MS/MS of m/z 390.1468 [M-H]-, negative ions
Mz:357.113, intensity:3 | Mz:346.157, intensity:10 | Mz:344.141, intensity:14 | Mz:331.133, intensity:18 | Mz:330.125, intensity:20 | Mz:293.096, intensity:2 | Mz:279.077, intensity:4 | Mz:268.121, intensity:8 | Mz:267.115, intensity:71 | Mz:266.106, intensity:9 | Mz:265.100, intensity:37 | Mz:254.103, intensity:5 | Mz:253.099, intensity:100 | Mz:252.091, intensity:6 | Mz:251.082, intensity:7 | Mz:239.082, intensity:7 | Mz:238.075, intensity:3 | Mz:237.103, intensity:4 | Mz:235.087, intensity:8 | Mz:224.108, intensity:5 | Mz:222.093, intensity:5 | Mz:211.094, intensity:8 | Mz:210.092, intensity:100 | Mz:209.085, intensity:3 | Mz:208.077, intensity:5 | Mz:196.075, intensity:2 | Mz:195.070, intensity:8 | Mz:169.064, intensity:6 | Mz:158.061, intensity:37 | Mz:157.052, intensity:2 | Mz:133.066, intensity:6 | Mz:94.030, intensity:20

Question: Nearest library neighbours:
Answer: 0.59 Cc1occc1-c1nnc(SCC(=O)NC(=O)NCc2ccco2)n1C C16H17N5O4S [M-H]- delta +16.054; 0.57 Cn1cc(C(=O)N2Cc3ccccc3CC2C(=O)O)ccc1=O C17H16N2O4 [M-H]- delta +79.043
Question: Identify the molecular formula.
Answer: C22H21N3O4
Question: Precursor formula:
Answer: C22H20N3O4-
Question: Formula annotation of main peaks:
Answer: 267.115 C16H15N2O2-; 265.100 C16H13N2O2-; 253.099 C15H13N2O2-; 210.092 C14H12NO-; 94.030 C5H4NO-
Question: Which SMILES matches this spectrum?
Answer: Cc1cc(C=Cc2nc(C)c(CCC(=O)O)c(=O)[nH]2)ccc1Oc1cccnc1
Question: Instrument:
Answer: Bruker timsTOF Pro 2
Question: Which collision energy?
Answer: 60 eV
Question: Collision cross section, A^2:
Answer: 211.9
